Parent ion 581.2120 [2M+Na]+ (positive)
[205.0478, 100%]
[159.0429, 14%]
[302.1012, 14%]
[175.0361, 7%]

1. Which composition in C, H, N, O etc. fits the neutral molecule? C14H17NO5
2. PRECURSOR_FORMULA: C28H34N2NaO10+
3. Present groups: carboxylic acid, amide, methoxy, benzene ring
4. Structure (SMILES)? COc1ccccc1OCC(=O)NC1(C(=O)O)CCC1
5. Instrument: Bruker timsTOF Pro 2
6. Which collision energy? 60 eV
7. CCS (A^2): 229.3
